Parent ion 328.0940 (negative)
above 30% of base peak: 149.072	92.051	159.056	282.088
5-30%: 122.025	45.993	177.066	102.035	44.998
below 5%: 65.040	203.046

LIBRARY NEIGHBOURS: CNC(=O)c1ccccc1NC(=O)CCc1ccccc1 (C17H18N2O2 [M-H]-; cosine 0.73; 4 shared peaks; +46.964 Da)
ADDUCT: [M+HCOO]-
NEUTRAL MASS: 283.0957
CANDIDATE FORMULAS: C15H13N3O3 (+0.4 ppm), C7H14F5N3O3 (+0.9 ppm), C11H17F3NO2P (+3.2 ppm), C10H14ClN7O (+3.4 ppm); 14 CHNOPSFCl formulas within 5 ppm
FORMULA: C15H13N3O3
FRAGMENTS: 282.088 C15H12N3O3-, 177.066 C9H9N2O2-, 159.056 C9H7N2O-, 149.072 C8H9N2O-, 122.025 C6H4NO2-, 102.035 C7H4N-, 92.051 C6H6N-, 45.993 NO2-
SMILES: CN1C(=O)c2ccccc2NC1c1ccc([N+](=O)[O-])cc1
INSTRUMENT: Orbitrap ID-X, MSn scans merged into one pseudo-MS2
COLLISION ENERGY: NCE 15/20/40/60 merged
